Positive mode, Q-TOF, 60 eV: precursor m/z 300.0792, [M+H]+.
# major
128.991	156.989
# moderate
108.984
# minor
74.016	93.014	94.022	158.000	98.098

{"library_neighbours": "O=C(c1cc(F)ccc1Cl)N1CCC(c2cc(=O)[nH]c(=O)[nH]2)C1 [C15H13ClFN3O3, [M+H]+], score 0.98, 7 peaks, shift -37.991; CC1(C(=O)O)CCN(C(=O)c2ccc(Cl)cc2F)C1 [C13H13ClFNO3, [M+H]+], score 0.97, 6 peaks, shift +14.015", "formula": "C14H15ClFNO3", "smiles": "O=C(NC1(C(=O)O)CCCCC1)c1cccc(F)c1Cl"}
